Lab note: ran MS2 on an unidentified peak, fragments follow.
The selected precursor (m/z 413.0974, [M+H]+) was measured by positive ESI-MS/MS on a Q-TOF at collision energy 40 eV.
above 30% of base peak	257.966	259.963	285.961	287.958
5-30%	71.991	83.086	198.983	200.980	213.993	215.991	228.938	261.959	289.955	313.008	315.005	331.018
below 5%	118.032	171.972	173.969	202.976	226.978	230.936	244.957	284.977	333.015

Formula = C18H22Cl2N4OS
Smiles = CCNC(=O)CSc1nnc(-c2ccc(Cl)cc2Cl)n1C1CCCCC1
